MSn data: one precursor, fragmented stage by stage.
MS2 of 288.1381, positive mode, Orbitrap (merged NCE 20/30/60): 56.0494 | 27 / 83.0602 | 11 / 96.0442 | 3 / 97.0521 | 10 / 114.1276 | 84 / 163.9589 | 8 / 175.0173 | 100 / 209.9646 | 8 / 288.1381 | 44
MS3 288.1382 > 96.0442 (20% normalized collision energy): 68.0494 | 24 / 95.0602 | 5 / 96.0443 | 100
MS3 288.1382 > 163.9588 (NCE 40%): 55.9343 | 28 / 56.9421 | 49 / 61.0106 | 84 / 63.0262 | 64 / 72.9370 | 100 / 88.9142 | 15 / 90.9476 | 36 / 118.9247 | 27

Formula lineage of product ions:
C12H22N3O3S+ -(C7H16N2O2S)-> C5H6NO+
1. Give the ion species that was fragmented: [M+H]+
2. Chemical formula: C12H21N3O3S
3. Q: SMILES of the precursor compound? CCC1CCN(S(=O)(=O)NCc2ocnc2C)CC1
